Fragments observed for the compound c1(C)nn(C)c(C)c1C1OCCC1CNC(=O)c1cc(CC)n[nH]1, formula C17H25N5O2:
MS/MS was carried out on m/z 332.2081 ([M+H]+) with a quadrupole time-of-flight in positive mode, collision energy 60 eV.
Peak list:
LARGE [30-100%]: m/z 123.0552 [C6H7N2O+]
MEDIUM [5-30%]: m/z 83.0501 [C5H7O+] / 122.0790 / 123.0925 [C7H11N2+] / 135.0911 [C8H11N2+] / 149.1081 [C9H13N2+] / 150.1155 [C9H14N2+] / 151.1223 [C9H15N2+] / 181.1343 [C10H17N2O+] / 202.0771
SMALL [0-5%]: m/z 108.0814 [C7H10N+] / 109.0887 / 145.0770 [C9H9N2+] / 163.1218 [C10H15N2+] / 165.1383 [C10H17N2+] / 181.1421
Ion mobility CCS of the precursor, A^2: 263.1
